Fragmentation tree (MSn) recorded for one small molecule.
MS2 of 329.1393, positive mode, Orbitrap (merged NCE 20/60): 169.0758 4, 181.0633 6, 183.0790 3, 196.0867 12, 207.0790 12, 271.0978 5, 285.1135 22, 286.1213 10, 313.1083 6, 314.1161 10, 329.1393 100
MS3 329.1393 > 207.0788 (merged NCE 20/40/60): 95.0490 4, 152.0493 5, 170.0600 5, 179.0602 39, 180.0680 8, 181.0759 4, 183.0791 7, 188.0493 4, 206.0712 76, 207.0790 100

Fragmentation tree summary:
C20H17N4O+ -(C7H8NO)-> C13H9N3+
ADDUCT: [M+H]+
FORMULA: C20H16N4O
SMILES: COc1cccc(Nc2cc(C)c(C#N)c3nc4ccccc4n23)c1
